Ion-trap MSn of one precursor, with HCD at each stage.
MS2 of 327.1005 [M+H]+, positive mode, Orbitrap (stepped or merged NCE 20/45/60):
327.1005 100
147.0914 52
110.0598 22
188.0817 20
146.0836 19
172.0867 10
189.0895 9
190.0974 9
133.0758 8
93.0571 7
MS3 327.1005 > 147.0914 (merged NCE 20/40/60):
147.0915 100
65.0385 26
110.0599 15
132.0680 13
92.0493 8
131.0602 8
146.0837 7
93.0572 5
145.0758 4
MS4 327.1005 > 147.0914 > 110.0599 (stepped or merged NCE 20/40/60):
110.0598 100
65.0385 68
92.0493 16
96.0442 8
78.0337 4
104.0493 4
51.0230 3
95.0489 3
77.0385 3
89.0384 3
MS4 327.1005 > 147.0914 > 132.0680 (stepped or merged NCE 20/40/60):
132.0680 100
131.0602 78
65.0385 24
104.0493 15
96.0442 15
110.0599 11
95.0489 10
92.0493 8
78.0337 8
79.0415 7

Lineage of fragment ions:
C17H16ClN4O+ -(C8H5ClN2O)-> C9H11N2+ -(CH3)-> C8H8N2+
Composition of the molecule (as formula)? C17H15ClN4O. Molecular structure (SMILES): c1(C(=O)NN=Cc2cccc(Cl)c2)c(C)nc2ccc(C)cn12.
